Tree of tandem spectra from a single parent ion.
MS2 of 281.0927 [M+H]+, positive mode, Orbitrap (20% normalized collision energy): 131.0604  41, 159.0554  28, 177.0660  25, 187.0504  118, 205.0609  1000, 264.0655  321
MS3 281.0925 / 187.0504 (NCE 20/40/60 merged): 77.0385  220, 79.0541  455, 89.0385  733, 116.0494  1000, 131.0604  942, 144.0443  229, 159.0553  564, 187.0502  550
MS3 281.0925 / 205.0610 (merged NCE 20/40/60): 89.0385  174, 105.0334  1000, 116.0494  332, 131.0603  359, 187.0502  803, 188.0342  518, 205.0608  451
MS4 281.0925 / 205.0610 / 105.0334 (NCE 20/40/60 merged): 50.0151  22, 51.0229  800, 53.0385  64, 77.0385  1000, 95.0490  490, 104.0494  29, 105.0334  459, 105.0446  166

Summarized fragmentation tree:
C16H13N2O3+, minus C6H6O gives C10H7N2O2+
C16H13N2O3+, minus C6H4 gives C10H9N2O3+
Molecular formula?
C16H12N2O3
SMILES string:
NC(=O)c1nc(-c2ccccc2)oc1Oc1ccccc1
